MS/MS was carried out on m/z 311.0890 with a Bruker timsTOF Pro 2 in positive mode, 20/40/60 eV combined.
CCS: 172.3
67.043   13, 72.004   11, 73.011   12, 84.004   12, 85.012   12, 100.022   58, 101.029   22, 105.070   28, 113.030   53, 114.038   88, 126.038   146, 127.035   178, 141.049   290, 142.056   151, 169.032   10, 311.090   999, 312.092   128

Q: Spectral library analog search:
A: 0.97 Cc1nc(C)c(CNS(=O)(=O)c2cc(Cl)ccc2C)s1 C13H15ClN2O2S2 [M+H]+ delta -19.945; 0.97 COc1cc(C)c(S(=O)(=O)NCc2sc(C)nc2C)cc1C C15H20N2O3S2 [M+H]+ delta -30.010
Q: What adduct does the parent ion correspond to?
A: [M+H]+
Q: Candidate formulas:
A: C16H13F3O3 (+0.1 ppm), C14H18N2O2S2 (+2.4 ppm), C10H14F3N4O2P (+3.5 ppm), C8H14F4N2O6 (+9.4 ppm); 64 CHNOPSFCl formulas within 10 ppm
Q: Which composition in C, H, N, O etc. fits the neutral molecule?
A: C14H18N2O2S2
Q: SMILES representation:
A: Cc1ccc(C)c(S(=O)(=O)NCc2sc(C)nc2C)c1
